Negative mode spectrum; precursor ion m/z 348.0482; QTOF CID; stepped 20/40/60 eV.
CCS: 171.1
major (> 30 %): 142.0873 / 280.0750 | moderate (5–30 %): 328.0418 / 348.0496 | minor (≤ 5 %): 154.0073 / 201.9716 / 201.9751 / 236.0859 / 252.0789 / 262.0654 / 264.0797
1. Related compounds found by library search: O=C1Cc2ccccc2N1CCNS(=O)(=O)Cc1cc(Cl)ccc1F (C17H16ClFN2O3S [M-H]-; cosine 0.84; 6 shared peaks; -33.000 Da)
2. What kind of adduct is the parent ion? [M-H]-
3. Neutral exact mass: 349.0551
4. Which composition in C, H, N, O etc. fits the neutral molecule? C14H17ClFNO4S
5. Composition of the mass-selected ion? C14H16ClFNO4S-
6. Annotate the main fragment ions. 328.0418 C14H15ClNO4S-, 142.0873 C7H12NO2-
7. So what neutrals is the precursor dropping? FH (hydrogen fluoride) to 328.0418
8. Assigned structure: O=C(O)CC1CCCN(S(=O)(=O)Cc2c(F)cccc2Cl)C1
